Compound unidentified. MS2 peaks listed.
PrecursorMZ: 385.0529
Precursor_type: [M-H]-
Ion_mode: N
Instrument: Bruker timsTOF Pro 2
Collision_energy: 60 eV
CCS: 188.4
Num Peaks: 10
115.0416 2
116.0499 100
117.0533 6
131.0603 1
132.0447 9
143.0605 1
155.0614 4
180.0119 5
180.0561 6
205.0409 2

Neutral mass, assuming [M-H]-: 385.0529 + 1.0073 = 386.0602 Da.
Accurate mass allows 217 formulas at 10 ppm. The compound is C18H15ClN4O2S (-0.6 ppm, 13 rings plus double bonds).
Fragment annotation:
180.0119 C8H6NO2S-, loss of C10H8ClN3
155.0614 C10H7N2-, loss of C8H7ClN2O2S
116.0499 C8H6N-, loss of C10H8ClN3O2S
Observed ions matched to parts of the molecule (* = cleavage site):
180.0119 *S(=O)(=O)c1cccc(CC#N)c1
155.0614 *c1cccc(-n2nc(C)cc2*)c1
116.0499 *c1cccc(CC#N)c1
Result: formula C18H15ClN4O2S, SMILES c1cc(Cl)cc(-n2nc(C)cc2NS(=O)(=O)c2cccc(CC#N)c2)c1
